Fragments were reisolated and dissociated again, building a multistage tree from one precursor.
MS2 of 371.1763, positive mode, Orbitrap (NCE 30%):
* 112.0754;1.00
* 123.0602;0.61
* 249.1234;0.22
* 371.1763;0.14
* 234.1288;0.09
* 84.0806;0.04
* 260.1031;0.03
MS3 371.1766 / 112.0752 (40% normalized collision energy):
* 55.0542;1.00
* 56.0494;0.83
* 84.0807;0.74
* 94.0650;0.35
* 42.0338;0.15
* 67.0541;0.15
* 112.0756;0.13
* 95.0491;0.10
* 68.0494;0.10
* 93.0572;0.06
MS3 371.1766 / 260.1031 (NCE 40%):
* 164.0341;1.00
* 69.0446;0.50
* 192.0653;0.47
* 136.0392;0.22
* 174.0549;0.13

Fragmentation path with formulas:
C21H24FN2O3+, minus C15H14FNO2 gives C6H10NO+
Adduct: [M+H]+
Formula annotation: C21H23FN2O3
Inferred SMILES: CC(c1ccccc1F)N1CCC(C(=O)Nc2ccc3c(c2)OCO3)CC1
